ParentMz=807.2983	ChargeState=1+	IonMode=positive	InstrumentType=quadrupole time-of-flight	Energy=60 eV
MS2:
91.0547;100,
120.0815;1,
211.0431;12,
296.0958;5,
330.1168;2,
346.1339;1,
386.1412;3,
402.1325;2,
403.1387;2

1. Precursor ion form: [2M+H]+
2. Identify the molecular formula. C21H25NO5S
3. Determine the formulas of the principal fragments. 296.0958 C14H18NO4S+, 211.0431 C10H11O3S+, 91.0547 C7H7+
4. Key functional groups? carboxylic acid; amide; sulfone; benzene ring
5. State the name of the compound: 3-{N-benzyl-1-[4-(propane-2-sulfonyl)phenyl]formamido}-2-methylpropanoic acid
6. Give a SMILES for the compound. CC(CN(Cc1ccccc1)C(=O)c1ccc(S(=O)(=O)C(C)C)cc1)C(=O)O
